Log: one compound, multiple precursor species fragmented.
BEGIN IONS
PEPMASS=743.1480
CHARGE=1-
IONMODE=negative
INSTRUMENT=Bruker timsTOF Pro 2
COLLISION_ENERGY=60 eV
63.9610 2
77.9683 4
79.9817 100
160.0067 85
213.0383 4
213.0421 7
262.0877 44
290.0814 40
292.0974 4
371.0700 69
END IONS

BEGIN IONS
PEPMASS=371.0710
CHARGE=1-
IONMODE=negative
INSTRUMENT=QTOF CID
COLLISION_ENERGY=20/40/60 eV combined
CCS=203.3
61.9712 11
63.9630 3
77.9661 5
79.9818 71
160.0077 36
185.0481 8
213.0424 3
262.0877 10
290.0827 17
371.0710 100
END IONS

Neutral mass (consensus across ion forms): 372.0776 from 743.1480 as [2M-H]-; 372.0783 from 371.0710 as [M-H]-
Question: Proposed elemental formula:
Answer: C18H16N2O5S
Question: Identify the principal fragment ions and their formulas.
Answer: from the [2M-H]- precursor, 262.0877 C17H12NO2-, 160.0067 C5H6NO3S-, 79.9817 H2NO2S-
Question: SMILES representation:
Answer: Cc1oc(C(=O)Nc2ccc(Oc3ccccc3)cc2)cc1S(N)(=O)=O
